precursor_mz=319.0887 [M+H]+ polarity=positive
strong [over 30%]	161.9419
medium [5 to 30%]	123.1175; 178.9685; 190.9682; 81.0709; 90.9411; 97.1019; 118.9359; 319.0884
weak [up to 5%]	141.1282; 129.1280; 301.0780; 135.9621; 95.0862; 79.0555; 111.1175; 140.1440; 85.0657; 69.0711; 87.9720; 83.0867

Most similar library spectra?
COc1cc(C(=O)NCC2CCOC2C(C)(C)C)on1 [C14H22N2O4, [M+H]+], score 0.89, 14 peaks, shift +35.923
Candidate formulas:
C11H13ClF2N6O (+2.1 ppm), C10H13F2N6O2P (+2.7 ppm), C13H19ClN2O3S (+2.9 ppm), C14H9F3N6 (-8.3 ppm), C8H17ClF2N6OS (-8.5 ppm); 79 CHNOPSFCl formulas within 10 ppm
Best-fit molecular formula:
C13H19ClN2O3S
Which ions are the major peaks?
190.9682 C5H4ClN2O2S+; 178.9685 C4H4ClN2O2S+; 161.9419 C4HClNO2S+; 141.1282 C9H17O+; 123.1175 C9H15+; 118.9359 C3ClOS+; 97.1019 C7H13+; 81.0709 C6H9+
What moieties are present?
amide, aryl chloride
Which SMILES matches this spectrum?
CC(C)(C)C1OCCC1CNC(=O)c1snc(O)c1Cl
Instrument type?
Bruker timsTOF Pro 2
CE:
stepped 20/40/60 eV
CCS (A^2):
169.8
